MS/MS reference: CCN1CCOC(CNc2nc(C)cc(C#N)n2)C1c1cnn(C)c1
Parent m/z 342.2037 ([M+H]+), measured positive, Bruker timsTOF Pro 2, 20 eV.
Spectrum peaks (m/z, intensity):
70.066 5
72.081 17
95.061 3
109.076 6
126.092 6
137.071 7
147.067 3
196.145 100
208.145 69
271.131 3
297.146 15
342.204 15
